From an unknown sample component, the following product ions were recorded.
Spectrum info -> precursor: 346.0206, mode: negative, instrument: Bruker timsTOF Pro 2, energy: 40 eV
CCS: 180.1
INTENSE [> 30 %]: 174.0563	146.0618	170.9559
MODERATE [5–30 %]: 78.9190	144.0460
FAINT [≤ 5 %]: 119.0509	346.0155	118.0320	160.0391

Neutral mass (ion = [M-H]-): 346.0206 + 1.0073 = 347.0279 Da.
The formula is C15H14BrN3O2 (+2.7 ppm, RDBE 10).
Explained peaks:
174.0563 C10H8NO2-, loss of C5H5BrN2
170.9559 C5H4BrN2-, loss of C10H9NO2
146.0618 C9H8NO-, loss of C6H5BrN2O
144.0460 C9H6NO-, loss of C6H7BrN2O
119.0509 C8H7O-, loss of C7H6BrN3O
78.9190 Br-, loss of C15H13N3O2; bromide
Explained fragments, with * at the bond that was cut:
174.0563 *C(C)c1ccc2c(c1)NC(=O)CO2
170.9559 *Nc1ccc(Br)cn1
Pretty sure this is CC(Nc1ccc(Br)cn1)c1ccc2c(c1)NC(=O)CO2 - formula checks out as C15H14BrN3O2.
